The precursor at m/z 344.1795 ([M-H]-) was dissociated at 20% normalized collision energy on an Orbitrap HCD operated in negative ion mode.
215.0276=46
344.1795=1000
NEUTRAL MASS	345.1875
FORMULA	C19H27N3OS
FRAGMENTS	215.0276 C11H7N2OS-
GROUPS	amide; thioether; benzene ring; imidazole
SMILES	CC(C)(C)CC(C)(C)NC(=O)CSc1ncc(-c2ccccc2)[nH]1
NAME	2-[(5-phenyl-1H-imidazol-2-yl)sulfanyl]-N-(2,4,4-trimethylpentan-2-yl)acetamide
